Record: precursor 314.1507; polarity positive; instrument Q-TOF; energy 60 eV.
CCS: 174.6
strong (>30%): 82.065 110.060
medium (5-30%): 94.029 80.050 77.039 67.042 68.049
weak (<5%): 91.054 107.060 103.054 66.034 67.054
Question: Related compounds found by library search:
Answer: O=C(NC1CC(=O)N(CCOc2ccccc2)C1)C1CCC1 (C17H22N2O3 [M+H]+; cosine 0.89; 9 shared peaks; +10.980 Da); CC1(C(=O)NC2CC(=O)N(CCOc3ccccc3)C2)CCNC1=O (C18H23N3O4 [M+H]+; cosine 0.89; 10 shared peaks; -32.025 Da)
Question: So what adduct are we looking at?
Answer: [M+H]+
Question: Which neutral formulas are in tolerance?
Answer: C17H19N3O3 (+2.5 ppm), C13H23F3NO2P (+5.0 ppm), C12H25FNO5P (-6.4 ppm); 34 CHNOPSFCl formulas within 10 ppm
Question: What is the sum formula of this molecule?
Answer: C17H19N3O3
Question: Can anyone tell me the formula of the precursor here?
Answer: C17H20N3O3+
Question: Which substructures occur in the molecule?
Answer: amide, lactam, benzene ring
Question: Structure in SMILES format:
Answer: O=C(NC1CC(=O)N(CCOc2ccccc2)C1)c1ccc[nH]1
